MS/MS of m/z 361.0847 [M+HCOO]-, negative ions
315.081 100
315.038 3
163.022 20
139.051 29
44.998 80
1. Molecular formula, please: C16H16N2O3S
2. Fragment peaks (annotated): 315.081 C16H15N2O3S-, 163.022 C9H7OS-, 139.051 C6H7N2O2-
3. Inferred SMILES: Cc1noc(C)c1C(=O)NCC(c1ccco1)c1cccs1
4. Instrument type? Orbitrap ID-X
5. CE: NCE 15%
